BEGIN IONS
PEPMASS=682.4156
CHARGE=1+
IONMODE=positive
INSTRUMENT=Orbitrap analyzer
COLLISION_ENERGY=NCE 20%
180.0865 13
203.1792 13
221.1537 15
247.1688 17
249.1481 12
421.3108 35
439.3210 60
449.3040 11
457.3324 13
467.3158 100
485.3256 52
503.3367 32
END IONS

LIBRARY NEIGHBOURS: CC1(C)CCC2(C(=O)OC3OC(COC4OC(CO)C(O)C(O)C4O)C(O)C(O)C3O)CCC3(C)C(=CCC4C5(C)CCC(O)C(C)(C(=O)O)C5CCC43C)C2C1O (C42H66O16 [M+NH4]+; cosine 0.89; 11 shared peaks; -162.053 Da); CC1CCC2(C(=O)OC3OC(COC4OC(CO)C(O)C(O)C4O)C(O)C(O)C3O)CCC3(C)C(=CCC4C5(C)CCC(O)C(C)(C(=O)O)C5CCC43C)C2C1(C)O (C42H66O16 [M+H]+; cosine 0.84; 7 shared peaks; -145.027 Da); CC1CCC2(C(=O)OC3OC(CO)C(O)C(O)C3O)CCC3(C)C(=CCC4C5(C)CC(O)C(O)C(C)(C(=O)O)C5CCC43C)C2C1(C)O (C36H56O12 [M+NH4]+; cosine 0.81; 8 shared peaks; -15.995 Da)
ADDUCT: [M+NH4]+
FORMULA: C36H56O11
FRAGMENTS: 503.3367 C30H47O6+; 485.3256 C30H45O5+; 467.3158 C30H43O4+; 457.3324 C29H45O4+; 439.3210 C29H43O3+; 421.3108 C29H41O2+; 247.1688 C16H23O2+; 221.1537 C14H21O2+
CLASS: Prenol lipids / Triterpenoids
NP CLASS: Terpenoids; Triterpenoids
GROUPS: carboxylic acid, ester, alcohol, glycoside
SMILES: C1CC2(C)C(CC=C3C4C(O)C(C)(C)CCC4(C(=O)OC4OC(CO)C(O)C(O)C4O)CCC32C)C2(C)CCC(O)C(C)(C(=O)O)C12
NAME: Ilexhainanoside D
REPORTED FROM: Ilex hainanensis
